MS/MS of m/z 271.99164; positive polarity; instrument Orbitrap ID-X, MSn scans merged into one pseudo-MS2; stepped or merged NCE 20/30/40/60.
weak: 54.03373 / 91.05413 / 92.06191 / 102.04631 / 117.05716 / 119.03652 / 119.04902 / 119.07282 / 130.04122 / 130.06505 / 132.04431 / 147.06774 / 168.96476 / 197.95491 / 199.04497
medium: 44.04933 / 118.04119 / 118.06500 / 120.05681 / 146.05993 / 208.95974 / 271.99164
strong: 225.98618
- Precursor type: [M+H]+
- Neutral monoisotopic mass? 270.9844
- Formula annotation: C10H10BrNO3
- Interpreted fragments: 225.98618 C9H9BrNO+; 146.05993 C9H8NO+; 44.04933 C2H6N+
- Best-matching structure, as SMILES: O=C(O)C1NCCOc2ccc(Br)cc21
